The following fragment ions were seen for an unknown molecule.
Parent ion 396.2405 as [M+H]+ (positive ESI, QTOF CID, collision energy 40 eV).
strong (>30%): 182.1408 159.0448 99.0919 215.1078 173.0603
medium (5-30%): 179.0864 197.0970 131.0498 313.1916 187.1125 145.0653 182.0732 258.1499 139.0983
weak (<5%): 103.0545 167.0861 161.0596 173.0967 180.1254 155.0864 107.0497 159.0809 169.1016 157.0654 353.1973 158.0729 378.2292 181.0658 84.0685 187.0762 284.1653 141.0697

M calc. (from [M+H]+): 396.2405 - 1.0073 = 395.2332 Da
Candidate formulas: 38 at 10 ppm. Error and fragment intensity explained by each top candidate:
C19H30FN5O3 -0.1 ppm, 78%
C14H31ClFN9O +2.1 ppm, 69%
C13H31FN9O2P +2.5 ppm, 86%
C22H29N5O2 +2.8 ppm, 98%
C19H33N5O2S -5.8 ppm, 77%
The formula C22H29N5O2 best accounts for the observed fragments, at +2.8 ppm and RDBE 11.
Product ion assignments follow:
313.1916 C19H25N2O2+, loss of C3H5N3
215.1078 C14H15O2+, loss of C8H15N5
197.0970 C14H13O+, loss of C8H17N5O
182.1408 C8H16N5+, loss of C14H14O2
179.0864 C14H11+, loss of C8H19N5O2
173.0603 C11H9O2+, loss of C11H21N5
159.0448 C10H7O2+, loss of C12H23N5
131.0498 C9H7O+, loss of C13H23N5O
99.0919 C5H11N2+, loss of C17H19N3O2
Fragment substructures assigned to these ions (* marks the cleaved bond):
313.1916 *CN1CCN(C(=O)C2CC23CC(C)(C)Oc2ccccc23)CC1
215.1078 *C(=O)C1CC12CC(C)(C)Oc1ccccc12
182.1408 *N1CCN(Cc2n[nH]c(C)n2)CC1
99.0919 *CN1CCN(*)CC1
What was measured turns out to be Cc1nc(CN2CCN(C(=O)C3CC34CC(C)(C)Oc3ccccc34)CC2)n[nH]1, i.e. C22H29N5O2.
